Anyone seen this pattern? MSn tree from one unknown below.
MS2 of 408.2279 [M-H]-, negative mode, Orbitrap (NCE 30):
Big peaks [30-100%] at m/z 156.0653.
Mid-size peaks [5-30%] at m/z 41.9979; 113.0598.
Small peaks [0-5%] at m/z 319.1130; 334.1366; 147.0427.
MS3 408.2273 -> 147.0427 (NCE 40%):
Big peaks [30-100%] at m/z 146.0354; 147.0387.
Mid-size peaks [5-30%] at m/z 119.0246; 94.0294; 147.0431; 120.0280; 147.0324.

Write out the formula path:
C24H30N3O3- -(C17H25O2)-> C7H5N3O-
FORMULA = C24H31N3O3
SMILES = C1CN(C(=O)NC(C(=O)O)C(C)CC)CCN1C(c1ccccc1)c1ccccc1
